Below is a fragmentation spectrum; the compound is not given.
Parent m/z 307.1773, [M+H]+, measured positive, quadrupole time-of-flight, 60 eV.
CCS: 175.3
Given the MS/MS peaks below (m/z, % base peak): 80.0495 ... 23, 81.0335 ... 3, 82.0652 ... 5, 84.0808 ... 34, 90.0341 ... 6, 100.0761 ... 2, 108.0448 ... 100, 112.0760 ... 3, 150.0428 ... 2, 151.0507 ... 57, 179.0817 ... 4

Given [M+H]+, one obtains M = 307.1773 - 1.0073 = 306.1700 Da.
Formula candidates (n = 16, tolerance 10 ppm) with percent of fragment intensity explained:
C15H22N4O3 +2.7 ppm, 100%
C13H19FN8 -5.4 ppm, 73%
C10H20F2N8O -9.1 ppm, 96%
Preferred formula C15H22N4O3 -- +2.7 ppm, RDBE 7, strongest fragment support.
My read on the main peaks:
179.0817 C9H11N2O2+, loss of C6H12N2O
151.0507 C7H7N2O2+, loss of C8H16N2O
108.0448 C6H6NO+, loss of C9H17N3O2
90.0341 C6H4N+, loss of C9H19N3O3
84.0808 C5H10N+, loss of C10H13N3O3
82.0652 C5H8N+, loss of C10H15N3O3
80.0495 C5H6N+, loss of C10H17N3O3
Cleavage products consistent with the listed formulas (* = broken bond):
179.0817 *C(=O)Nc1ccc(OCC)c(C)n1
151.0507 *Oc1ccc(NC(*)=O)nc1C
108.0448 *Oc1ccc(*)nc1C
90.0341 *c1ccc(*)c(C)n1
Assigned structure CCOc1ccc(NC(=O)N2CCC(C)(C(N)=O)C2)nc1C; molecular formula C15H22N4O3.
